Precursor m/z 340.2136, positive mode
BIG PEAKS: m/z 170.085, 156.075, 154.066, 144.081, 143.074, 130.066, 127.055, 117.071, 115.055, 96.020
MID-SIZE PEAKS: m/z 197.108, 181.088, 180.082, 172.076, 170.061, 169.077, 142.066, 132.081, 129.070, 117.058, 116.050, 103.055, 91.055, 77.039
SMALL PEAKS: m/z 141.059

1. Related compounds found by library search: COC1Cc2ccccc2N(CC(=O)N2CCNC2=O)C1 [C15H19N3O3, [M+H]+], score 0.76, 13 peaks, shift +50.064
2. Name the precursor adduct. [M+H]+
3. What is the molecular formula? C19H25N5O
4. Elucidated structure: CC(C)n1cc(C(=O)N2CCc3c(CN4CCCC4)cccc32)nn1
5. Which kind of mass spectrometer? Bruker timsTOF Pro 2
6. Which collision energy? 60 eV
7. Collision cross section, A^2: 194.3
